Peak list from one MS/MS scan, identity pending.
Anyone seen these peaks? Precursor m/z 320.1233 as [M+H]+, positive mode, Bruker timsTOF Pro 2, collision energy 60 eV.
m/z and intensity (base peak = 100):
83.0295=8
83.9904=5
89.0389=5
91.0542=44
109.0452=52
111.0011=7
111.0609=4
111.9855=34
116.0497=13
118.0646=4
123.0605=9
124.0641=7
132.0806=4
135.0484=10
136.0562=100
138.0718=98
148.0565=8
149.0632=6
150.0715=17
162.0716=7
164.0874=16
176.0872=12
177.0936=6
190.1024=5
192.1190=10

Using [M+H]+, the arithmetic 320.1233 - 1.0073 gives 319.1160 Da for M.
Elemental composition C16H18FN3OS (+1.8 ppm, RDBE 9), picked from 47 formulas within 10 ppm.
Product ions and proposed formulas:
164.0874 C10H11FN+, loss of C6H8N2OS
150.0715 C9H9FN+, loss of C7H10N2OS
138.0718 C8H9FN+, loss of C8H10N2OS
136.0562 C8H7FN+, loss of C8H12N2OS
111.9855 C4H2NOS+, loss of C12H17FN2
109.0452 C7H6F+, loss of C9H13N3OS; fluorobenzyl
91.0542 C7H7+, loss of C9H12FN3OS
The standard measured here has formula C16H18FN3OS and structure Cc1ccc(F)c(N2CCC(NC(=O)c3cscn3)CC2)c1.
